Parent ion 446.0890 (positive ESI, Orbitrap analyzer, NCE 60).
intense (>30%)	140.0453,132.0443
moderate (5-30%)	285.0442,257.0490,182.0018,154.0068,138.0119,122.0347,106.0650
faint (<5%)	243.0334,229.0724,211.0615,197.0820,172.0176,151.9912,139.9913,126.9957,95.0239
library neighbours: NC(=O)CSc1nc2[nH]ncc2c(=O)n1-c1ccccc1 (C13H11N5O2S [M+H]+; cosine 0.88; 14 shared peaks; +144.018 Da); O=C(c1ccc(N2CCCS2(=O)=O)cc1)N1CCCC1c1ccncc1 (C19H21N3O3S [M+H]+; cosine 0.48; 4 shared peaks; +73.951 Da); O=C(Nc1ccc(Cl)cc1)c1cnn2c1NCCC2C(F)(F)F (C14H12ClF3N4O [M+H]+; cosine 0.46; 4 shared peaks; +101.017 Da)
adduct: [M+H]+
neutral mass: 445.0820
candidate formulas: C20H14F3N5O2S (-0.7 ppm), C10H20F4N5O6PS (+2.1 ppm), C20H17FN3O6P (-4.9 ppm); 157 CHNOPSFCl formulas within 5 ppm
formula: C20H14F3N5O2S
fragments: 285.0442 C13H9N4O2S+; 257.0490 C12H9N4OS+; 132.0443 C8H6NO+; 106.0650 C7H8N+
smiles: O=C(CSc1nc2[nH]ncc2c(=O)n1-c1ccccc1)Nc1cccc(C(F)(F)F)c1
